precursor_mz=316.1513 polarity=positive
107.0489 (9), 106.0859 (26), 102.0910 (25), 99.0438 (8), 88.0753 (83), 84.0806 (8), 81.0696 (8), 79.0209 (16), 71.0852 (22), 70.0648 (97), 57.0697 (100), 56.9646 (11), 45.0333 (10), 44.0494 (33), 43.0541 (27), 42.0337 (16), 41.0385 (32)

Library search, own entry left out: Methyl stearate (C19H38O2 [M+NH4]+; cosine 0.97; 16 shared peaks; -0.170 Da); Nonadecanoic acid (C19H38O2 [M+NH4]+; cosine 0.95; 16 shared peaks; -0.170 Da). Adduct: [M+Na]+. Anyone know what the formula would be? C16H23NO4. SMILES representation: CCCCCC(=O)NC(Cc1ccc(O)cc1)C(=O)OC. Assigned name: Defensamide. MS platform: Orbitrap ID-X. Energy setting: NCE 60.
